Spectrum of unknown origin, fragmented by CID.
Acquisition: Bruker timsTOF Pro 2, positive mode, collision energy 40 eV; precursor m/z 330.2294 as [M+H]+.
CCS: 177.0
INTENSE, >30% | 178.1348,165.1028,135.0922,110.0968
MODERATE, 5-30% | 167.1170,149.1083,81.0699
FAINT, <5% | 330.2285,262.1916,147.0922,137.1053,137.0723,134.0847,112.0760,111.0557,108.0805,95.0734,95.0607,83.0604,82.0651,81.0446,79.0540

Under [M+H]+, neutral M equals 330.2294 - 1.0073 = 329.2221 Da.
10 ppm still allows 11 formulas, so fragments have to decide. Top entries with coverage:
C18H27N5O +1.7 ppm, 100%
C15H28FN5O2 -1.8 ppm, 98%
C16H32N3O2P -3.3 ppm, 97%
C17H31NO5 +5.8 ppm, 59%
C15H31N5OS -8.5 ppm, 97%
Equal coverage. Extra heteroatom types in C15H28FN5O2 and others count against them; C18H27N5O stands (+1.7 ppm, RDBE 8).
Peak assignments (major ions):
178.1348 C10H16N3+, loss of C8H12N2O
167.1170 C9H15N2O+, loss of C9H13N3
165.1028 C9H13N2O+, loss of C9H15N3
149.1083 C9H13N2+, loss of C9H15N3O
135.0922 C8H11N2+, loss of C10H17N3O
110.0968 C7H12N+, loss of C11H16N4O
81.0699 C6H9+, loss of C12H19N5O
Assign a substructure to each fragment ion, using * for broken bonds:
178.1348 *CN1CCC(Cn2cccn2)CC1
167.1170 *CC1CCOC1c1nccn1C
165.1028 *CC1CCOC1c1nccn1C
149.1083 *CCC(CC*)Cn1cccn1
Output: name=1-{[(2R,3S)-2-(1-methyl-1H-imidazol-2-yl)oxolan-3-yl]methyl}-4-[(1H-pyrazol-1-yl)methyl]piperidine; formula=C18H27N5O; smiles=Cn1ccnc1C1OCCC1CN1CCC(Cn2cccn2)CC1
Stereochemistry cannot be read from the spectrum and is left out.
